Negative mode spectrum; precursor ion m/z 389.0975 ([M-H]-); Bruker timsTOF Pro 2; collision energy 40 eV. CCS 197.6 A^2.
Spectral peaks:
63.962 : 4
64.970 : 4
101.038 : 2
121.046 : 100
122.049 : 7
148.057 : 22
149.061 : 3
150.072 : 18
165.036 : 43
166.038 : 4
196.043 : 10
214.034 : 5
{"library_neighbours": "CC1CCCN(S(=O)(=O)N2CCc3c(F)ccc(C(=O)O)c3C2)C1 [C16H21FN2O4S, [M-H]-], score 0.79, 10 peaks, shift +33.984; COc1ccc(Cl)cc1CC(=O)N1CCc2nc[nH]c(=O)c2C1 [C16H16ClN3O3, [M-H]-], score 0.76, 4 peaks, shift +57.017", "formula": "C19H19FN2O4S", "fragments": "214.034 C9H9FNO2S-, 196.043 C9H10NO2S-, 165.036 C9H6FO2-, 150.072 C9H9FN-, 148.057 C9H7FN-, 121.046 C8H6F-, 64.970 HO2S-, 63.962 O2S-", "smiles": "O=C(O)c1cc(F)cc2c1CN(S(=O)(=O)N1CCc3ccccc3C1)CC2"}
